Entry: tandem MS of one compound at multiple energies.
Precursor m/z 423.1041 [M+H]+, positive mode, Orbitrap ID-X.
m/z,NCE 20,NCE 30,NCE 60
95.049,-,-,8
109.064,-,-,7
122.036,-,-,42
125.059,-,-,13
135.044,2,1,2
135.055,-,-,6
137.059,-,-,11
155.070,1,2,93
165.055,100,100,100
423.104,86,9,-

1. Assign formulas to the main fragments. 165.055 C9H9O3+; 137.059 C8H9O2+; 125.059 C7H9O2+; 122.036 C7H6O2+
2. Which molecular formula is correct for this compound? C19H22N2O5S2
3. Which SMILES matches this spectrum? C12CC(CC1NS(=O)(=O)c1cccs1)N(C(=O)c1cc(OC)cc(OC)c1)C2
